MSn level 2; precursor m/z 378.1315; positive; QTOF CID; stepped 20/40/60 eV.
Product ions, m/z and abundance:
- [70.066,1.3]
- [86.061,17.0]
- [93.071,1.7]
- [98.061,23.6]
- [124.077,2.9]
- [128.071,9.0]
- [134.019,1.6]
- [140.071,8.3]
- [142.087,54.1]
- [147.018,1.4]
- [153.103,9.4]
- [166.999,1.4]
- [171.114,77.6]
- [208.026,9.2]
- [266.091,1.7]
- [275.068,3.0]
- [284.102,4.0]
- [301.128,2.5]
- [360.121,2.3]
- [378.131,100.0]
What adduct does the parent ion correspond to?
[M+H]+
Mass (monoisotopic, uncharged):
377.1232
Write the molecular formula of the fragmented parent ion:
C18H24N3O2S2+
Identify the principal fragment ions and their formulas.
171.114 C8H15N2O2+; 153.103 C8H13N2O+; 142.087 C7H12NO2+; 98.061 C5H8NO+; 86.061 C4H8NO+
Assignment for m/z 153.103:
C8H13N2O+
Fragment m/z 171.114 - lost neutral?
C10H9NS2
Formula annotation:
C18H23N3O2S2
Q: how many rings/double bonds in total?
9
Anyone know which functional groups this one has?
lactam; alcohol; tertiary amine; thiophene; thiazole
Compound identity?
1-{2-hydroxy-3-[2-(2-methyl-1,3-thiazol-4-yl)-4H,5H,6H,7H-thieno[3,2-c]pyridin-5-yl]propyl}pyrrolidin-2-one
Structure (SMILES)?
Cc1nc(-c2cc3c(s2)CCN(CC(O)CN2CCCC2=O)C3)cs1
